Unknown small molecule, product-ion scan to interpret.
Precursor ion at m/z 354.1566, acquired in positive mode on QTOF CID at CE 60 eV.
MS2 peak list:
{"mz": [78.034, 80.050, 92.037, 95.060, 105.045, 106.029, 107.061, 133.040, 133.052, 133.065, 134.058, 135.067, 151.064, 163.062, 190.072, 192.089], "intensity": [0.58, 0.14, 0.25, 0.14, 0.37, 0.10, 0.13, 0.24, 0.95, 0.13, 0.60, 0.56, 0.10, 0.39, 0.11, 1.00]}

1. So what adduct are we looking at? [M+H]+
2. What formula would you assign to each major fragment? 192.089 C8H10N5O+, 163.062 C7H7N4O+, 135.067 C6H7N4+, 133.052 C6H5N4+, 78.034 C5H4N+
3. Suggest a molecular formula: C18H19N5O3
4. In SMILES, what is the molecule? CN(C(=O)c1cnc2c(c1)nnn2C)C(C)(C)c1ccc2c(c1)OCO2
